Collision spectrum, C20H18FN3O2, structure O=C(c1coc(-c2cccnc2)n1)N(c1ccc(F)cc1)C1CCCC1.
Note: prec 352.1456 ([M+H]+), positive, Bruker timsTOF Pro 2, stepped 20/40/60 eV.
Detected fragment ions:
79.042 (166), 90.034 (140), 117.045 (780), 135.056 (174), 145.040 (136), 173.035 (912), 284.083 (999), 352.146 (708)
Collision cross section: 184.3
